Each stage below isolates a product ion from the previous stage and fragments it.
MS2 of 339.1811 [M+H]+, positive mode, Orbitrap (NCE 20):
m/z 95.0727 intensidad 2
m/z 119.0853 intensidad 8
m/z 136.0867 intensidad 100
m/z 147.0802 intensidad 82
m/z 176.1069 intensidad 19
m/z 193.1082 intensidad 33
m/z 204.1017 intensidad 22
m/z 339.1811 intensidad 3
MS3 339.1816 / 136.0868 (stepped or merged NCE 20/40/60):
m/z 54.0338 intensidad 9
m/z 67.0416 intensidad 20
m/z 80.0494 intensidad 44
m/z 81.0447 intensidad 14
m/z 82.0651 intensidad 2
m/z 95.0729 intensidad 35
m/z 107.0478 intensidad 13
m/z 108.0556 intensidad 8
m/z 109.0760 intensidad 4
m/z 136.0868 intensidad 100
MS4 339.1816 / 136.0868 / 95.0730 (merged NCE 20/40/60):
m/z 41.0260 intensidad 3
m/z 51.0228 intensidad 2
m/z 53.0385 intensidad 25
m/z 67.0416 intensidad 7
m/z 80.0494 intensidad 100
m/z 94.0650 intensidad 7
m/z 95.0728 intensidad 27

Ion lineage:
C19H23N4O2+, minus C12H13NO2 gives C7H10N3+, minus CHN2 gives C6H9N+
1. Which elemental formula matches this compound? C19H22N4O2
2. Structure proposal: CCn1cccc1-c1noc(CNC(=O)CCc2cccc(C)c2)n1
3. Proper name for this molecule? N-((3-(1-ethyl-1H-pyrrol-2-yl)-1,2,4-oxadiazol-5-yl)methyl)-3-(m-tolyl)propanamide
